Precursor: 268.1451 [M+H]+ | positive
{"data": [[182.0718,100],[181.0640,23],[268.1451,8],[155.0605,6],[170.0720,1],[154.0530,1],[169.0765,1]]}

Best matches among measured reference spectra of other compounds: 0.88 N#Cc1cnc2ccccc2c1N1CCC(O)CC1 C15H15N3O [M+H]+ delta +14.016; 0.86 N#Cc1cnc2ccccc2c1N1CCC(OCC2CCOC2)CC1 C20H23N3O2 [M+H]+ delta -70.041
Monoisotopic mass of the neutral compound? 267.1372
Which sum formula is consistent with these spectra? C16H17N3O
Groups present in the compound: methoxy; nitrile; benzene ring; pyridine; piperidine
What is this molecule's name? 4-(4-methoxypiperidin-1-yl)quinoline-3-carbonitrile
Structure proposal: COC1CCN(c2c(C#N)cnc3ccccc23)CC1
Which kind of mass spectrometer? Bruker timsTOF Pro 2
CE: 40 eV
Collision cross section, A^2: 162.6
